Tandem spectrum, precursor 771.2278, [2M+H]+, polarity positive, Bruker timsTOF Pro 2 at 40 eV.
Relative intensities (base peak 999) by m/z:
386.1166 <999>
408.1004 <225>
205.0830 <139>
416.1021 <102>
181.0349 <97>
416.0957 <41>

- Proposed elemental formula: C19H19N3O4S
